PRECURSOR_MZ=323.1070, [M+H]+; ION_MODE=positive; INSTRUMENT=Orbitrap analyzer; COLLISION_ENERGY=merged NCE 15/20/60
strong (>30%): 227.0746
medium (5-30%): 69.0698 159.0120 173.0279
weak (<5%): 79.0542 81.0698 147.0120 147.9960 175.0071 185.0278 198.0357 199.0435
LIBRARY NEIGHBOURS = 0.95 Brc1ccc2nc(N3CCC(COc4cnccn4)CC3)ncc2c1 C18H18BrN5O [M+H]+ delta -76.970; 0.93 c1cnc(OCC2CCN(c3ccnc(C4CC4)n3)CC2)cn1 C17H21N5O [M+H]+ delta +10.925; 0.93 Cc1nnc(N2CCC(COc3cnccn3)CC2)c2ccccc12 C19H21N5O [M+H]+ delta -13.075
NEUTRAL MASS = 322.0997
CANDIDATE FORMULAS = C15H16ClFN4O (+0.2 ppm), C16H14N6S (-1.1 ppm), C11H17F2N4O3P (-2.8 ppm); 37 CHNOPSFCl formulas within 5 ppm
FORMULA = C15H16ClFN4O
PRECURSOR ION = C15H17ClFN4O+
FRAGMENTS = 227.0746 C11H13ClFN2+; 173.0279 C7H7ClFN2+; 159.0120 C6H5ClFN2+
SMILES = Fc1cc(Cl)cnc1N1CCC(COc2ncccn2)CC1
